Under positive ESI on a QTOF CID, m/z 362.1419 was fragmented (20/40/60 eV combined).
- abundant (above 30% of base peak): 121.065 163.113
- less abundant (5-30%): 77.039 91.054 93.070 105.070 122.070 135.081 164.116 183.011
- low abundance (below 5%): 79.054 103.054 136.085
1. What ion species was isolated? [M+H]+
2. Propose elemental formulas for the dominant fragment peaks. 163.113 C11H15O+; 135.081 C9H11O+; 121.065 C8H9O+
3. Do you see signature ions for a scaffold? 91.054 = benzyl/tropylium, 77.039 = phenyl
4. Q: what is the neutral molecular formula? C19H23NO4S
5. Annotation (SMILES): CCCOc1ccc(CNC(=O)c2ccccc2S(C)(=O)=O)c(C)c1
6. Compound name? 2-methanesulfonyl-N-[(2-methyl-4-propoxyphenyl)methyl]benzamide
